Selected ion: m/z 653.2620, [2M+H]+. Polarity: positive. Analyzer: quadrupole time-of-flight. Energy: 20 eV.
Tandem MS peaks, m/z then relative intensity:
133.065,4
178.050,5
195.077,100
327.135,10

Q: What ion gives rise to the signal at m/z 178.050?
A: C9H8NO3+
Q: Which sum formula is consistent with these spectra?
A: C18H18N2O4
Q: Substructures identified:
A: amide, phenol, benzene ring
Q: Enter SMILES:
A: NC(=O)c1cccc(OCC(=O)NC2CCc3c(O)cccc32)c1
